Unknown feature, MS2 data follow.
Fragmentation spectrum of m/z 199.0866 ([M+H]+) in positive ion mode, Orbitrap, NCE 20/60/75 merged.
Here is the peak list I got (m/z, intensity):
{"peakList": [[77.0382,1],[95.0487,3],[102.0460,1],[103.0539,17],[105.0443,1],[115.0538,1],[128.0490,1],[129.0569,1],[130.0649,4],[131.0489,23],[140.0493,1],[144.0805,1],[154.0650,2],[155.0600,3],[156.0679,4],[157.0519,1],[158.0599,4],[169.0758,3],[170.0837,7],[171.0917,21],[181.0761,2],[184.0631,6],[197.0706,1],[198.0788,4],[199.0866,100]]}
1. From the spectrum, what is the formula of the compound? C12H10N2O
2. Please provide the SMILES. Cc1[nH]ccc2c1[nH]c1cc(=O)ccc12
3. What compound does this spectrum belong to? Harmol
4. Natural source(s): Peganum harmala, Passiflora incarnata, Passiflora sexflora, Passiflora macrophylla, among others
